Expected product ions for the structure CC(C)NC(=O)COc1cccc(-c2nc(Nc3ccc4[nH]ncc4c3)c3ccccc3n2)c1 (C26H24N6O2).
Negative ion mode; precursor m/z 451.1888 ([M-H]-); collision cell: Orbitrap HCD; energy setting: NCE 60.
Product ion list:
strong (>30%): 350.103 351.111
medium (5-30%): 205.064 324.111 348.088 352.119
weak (<5%): 118.030 258.077 260.082 294.103 320.092 321.091 364.118
